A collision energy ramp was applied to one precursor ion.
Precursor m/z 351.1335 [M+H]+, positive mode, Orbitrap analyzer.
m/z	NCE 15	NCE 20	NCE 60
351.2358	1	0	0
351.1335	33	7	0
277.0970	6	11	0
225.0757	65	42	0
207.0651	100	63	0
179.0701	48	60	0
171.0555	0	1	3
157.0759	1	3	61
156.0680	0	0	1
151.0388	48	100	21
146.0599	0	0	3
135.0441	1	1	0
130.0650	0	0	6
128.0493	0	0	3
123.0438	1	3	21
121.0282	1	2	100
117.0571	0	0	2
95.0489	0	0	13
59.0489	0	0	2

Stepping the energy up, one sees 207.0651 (C11H11O4+) lose its lead to 121.0282 (C7H5O2+).
Top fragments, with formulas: 277.0970 C17H13N2O2+, 207.0651 C11H11O4+, 179.0701 C10H11O3+, 157.0759 C10H9N2+, 151.0388 C8H7O3+, 123.0438 C7H7O2+, 121.0282 C7H5O2+, 95.0489 C6H7O+
Which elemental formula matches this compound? C20H18N2O4
Elucidated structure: CCOC(=O)COc1ccccc1C(=O)c1cnn(-c2ccccc2)c1
